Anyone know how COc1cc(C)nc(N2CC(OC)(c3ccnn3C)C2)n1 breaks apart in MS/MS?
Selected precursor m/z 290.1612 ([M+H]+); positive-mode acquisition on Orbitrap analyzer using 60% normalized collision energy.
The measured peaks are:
42.034; I=117 "C2H4N+" / 65.038; I=129 / 67.018; I=166 "C4H3O+" / 69.044; I=411 "C3H5N2+" / 83.024; I=367 / 84.044; I=199 "C4H6NO+" / 92.049; I=190 "C6H6N+" / 93.044; I=188 "C5H5N2+" /
95.060; I=464 "C5H7N2+" / 96.044; I=172 / 107.060; I=177 "C6H7N2+" / 109.076; I=287 "C6H9N2+" / 119.060; I=482 "C7H7N2+" / 123.055; I=999 "C6H7N2O+" / 134.071; I=201 "C7H8N3+" / 141.066; I=221 /
151.050; I=215 / 152.081; I=471 "C7H10N3O+" / 161.034; I=320 / 242.103; I=278 "C12H12N5O+"
